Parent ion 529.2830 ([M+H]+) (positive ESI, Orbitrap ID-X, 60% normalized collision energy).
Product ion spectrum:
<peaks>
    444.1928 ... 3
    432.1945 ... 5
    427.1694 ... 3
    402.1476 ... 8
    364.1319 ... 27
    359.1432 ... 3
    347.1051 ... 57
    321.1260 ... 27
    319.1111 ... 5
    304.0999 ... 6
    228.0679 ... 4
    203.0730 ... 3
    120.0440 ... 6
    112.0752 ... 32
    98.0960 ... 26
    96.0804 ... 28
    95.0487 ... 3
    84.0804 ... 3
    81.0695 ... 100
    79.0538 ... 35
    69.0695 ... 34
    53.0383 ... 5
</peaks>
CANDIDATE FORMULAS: C29H33FN8O (-0.8 ppm), C31H37ClN6 (-2.1 ppm), C16H37F5N10O2S (+2.9 ppm); 120 CHNOPSFCl formulas within 5 ppm
FORMULA: C29H33FN8O
FRAGMENTS: 347.1051 C18H12FN6O+; 112.0752 C6H10NO+; 81.0695 C6H9+; 79.0538 C6H7+; 69.0695 C5H9+
NAME: Purfalcamine
SMILES: NC1CCC(Nc2nc(Nc3ccc(C(=O)N4CCCCC4)cc3)c3ncn(-c4cccc(F)c4)c3n2)CC1
